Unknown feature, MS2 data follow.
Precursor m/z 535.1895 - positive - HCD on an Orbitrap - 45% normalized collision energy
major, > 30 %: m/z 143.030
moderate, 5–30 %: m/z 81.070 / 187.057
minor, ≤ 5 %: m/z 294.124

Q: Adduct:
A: [M+H]+
Q: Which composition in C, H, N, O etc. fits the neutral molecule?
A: C27H24F2N6O4
Q: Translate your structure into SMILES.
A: c1ccc2c(-c3ncc(OC)c(Nc4ccncc4OC)n3)nn(Cc3c(F)cc(OCCO)cc3F)c2c1
